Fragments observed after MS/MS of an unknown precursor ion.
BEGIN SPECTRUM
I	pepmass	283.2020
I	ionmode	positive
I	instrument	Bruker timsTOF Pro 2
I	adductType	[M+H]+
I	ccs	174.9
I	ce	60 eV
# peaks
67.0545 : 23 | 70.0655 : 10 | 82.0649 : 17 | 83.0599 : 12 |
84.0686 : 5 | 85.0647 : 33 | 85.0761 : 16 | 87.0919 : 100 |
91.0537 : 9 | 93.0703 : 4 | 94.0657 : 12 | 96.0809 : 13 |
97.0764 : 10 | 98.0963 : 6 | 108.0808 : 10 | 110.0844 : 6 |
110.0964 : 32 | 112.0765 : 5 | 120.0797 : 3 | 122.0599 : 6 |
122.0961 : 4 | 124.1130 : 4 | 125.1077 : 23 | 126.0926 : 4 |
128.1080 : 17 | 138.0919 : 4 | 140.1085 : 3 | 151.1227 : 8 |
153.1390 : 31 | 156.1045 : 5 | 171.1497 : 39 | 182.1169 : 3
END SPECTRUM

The [M+H]+ assignment implies a neutral mass of 283.2020 - 1.0073 = 282.1947 Da.
10 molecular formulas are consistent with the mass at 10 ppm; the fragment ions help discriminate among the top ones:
C15H26N2O3 +1.3 ppm, 99%
C9H27N6O2P +5.0 ppm, 49%
C8H23FN8O2 +6.8 ppm, 52%
C13H23FN6 -7.4 ppm, 93%
Anyone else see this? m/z 128.1080 fits C7H14NO+ from C15H26N2O3 but nothing from C13H23FN6.
Going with C15H26N2O3 here - most fragments fit it, +1.3 ppm off, RDBE 4.
Peak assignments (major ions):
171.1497 C9H19N2O+, loss of C6H8O2
153.1390 C9H17N2+, loss of C6H10O3
128.1080 C7H14NO+, loss of C8H13NO2
125.1077 C7H13N2+, loss of C8H14O3
110.0964 C7H12N+, loss of C8H15NO3
87.0919 C4H11N2+, loss of C11H16O3
85.0647 C5H9O+, loss of C10H18N2O2
82.0649 C5H8N+, loss of C10H19NO3
67.0545 C5H7+, loss of C10H20N2O3
Fragment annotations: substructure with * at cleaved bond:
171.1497 *N1CCN(C2CCCC2O)CC1
153.1390 *C1CCCC1N1CCN(*)CC1
87.0919 *N1CCN(*)CC1
67.0545 *C1CCCC1*
Confirmed: O=C(C1CCOCC1)N1CCN(C2CCCC2O)CC1 (C15H26N2O3).
